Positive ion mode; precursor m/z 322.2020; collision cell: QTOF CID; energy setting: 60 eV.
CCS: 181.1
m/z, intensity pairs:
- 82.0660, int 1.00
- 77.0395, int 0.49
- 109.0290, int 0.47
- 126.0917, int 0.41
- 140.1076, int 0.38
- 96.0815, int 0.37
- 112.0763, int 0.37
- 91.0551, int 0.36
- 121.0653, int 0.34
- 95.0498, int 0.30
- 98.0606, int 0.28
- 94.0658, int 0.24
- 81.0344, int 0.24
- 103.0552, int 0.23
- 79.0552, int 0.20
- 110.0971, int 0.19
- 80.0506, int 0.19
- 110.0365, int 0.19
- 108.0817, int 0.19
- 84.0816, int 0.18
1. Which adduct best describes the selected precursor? [M+H]+
2. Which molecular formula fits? C18H27NO4
3. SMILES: CCOc1ccc(OCC(O)CN2CCOC3(CCC3)C2)cc1
